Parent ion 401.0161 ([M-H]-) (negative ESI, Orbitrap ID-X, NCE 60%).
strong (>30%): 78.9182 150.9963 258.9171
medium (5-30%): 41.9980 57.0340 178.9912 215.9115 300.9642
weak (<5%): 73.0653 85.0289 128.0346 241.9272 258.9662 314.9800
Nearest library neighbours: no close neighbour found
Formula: C15H19BrN2O4S
What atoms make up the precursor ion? C15H18BrN2O4S-
Main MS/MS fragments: 258.9171 C7H4BrN2O2S-, 150.9963 C6H3N2OS-, 78.9182 Br-
Any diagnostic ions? 78.9182 = bromide, 41.9980 = cyanate
Detected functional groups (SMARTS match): ester, thiophene, pyrimidine, aryl bromide
Molecular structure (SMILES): Cc1c(Br)sc2[nH]c(=O)n(C(C)(C)C(=O)OC(C)(C)C)c(=O)c12
